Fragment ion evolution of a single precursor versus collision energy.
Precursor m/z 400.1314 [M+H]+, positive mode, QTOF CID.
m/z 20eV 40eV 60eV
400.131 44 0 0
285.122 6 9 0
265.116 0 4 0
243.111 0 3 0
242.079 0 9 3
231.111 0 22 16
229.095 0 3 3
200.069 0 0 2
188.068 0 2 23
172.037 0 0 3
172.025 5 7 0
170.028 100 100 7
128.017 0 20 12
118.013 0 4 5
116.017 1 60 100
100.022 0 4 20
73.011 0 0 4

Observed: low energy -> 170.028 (C7H8NO2S+) base peak; high energy -> 116.017 (C4H6NOS+) base peak.
Which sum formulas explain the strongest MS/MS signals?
231.111 C11H14F3N2+, 188.068 C9H9F3N+, 170.028 C7H8NO2S+, 128.017 C5H6NOS+, 116.017 C4H6NOS+, 100.022 C4H6NS+
Provide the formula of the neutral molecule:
C18H20F3N3O2S
Compound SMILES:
Cc1csc(=O)n1CCC(=O)N1CCN(c2cccc(C(F)(F)F)c2)CC1
